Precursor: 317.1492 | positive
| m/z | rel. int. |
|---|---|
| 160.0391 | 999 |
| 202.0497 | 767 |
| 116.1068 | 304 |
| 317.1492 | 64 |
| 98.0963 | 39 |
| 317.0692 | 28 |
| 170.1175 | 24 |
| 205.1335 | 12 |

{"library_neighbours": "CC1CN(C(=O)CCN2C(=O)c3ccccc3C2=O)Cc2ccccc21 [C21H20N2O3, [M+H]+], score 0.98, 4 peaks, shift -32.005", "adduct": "[M+H]+", "candidate_formulas": "C17H20N2O4 (-1.2 ppm), C13H24F3O3P (+1.3 ppm), C8H22FN6O4P (-1.6 ppm), C17H26ClFS (-2.7 ppm), C10H26ClN4O3P (-3.7 ppm); 23 CHNOPSFCl formulas within 5 ppm", "formula": "C17H20N2O4", "fragments": "202.0497 C11H8NO3+; 160.0391 C9H6NO2+; 116.1068 C6H14NO+; 98.0963 C6H12N+", "smiles": "CC1CN(C(=O)CCN2C(=O)c3ccccc3C2=O)CC(C)O1", "instrument": "Orbitrap ID-X", "collision_energy": "30% (normalized)"}
